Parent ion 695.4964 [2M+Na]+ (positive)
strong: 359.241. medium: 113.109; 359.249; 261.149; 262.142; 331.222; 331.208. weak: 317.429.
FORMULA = C18H32N4O2
RDBE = 5
SMILES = CCc1nn(C)c(OC)c1CNC(=O)C(C(C)C)N1CCCCC1
NAME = N-[(3-ethyl-5-methoxy-1-methyl-1H-pyrazol-4-yl)methyl]-3-methyl-2-(piperidin-1-yl)butanamide
INSTRUMENT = Bruker timsTOF Pro 2
COLLISION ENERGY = 60 eV
CCS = 268.0
